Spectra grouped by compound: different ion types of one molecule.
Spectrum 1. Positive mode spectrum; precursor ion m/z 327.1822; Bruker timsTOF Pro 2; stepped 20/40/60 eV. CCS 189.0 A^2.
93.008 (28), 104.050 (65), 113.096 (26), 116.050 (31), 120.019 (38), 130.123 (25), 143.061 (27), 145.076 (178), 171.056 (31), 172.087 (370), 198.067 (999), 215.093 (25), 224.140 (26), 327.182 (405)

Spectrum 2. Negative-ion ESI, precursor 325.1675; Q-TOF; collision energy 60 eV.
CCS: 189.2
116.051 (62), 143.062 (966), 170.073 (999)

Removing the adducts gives 326.1749 from 327.1822 as [M+H]+, 326.1748 from 325.1675 as [M-H]-.
Chemical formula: C18H22N4O2. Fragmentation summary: from the [M-H]- precursor, 170.073 C10H8N3-. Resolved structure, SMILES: C1CC(C(C)NC(=O)Nc2cnc(-c3ccccc3)nc2)CCO1. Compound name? 1-[1-(oxan-4-yl)ethyl]-3-(2-phenylpyrimidin-5-yl)urea.
